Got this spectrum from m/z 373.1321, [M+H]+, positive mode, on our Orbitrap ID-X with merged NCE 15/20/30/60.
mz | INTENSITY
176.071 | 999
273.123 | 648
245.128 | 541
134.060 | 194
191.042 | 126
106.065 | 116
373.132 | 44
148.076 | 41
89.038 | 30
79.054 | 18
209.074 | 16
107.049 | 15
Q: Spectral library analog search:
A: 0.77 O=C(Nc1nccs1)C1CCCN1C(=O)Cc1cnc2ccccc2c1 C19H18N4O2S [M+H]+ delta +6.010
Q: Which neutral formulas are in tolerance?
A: C12H23Cl2FN6O2 (+1.3 ppm), C18H20N4O3S (-2.1 ppm), C14H23ClF2N2O5 (-4.1 ppm); 55 CHNOPSFCl formulas within 5 ppm
Q: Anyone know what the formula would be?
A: C18H20N4O3S
Q: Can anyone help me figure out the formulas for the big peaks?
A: 273.123 C15H17N2O3+, 245.128 C14H17N2O2+, 176.071 C10H10NO2+, 134.060 C8H8NO+, 106.065 C7H8N+
Q: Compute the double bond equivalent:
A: 11
Q: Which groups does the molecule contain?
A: amide, benzene ring, pyrrolidine, thiazole
Q: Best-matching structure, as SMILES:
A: CC(=O)NCc1ccc(C(=O)N2CCCC2C(=O)Nc2nccs2)cc1
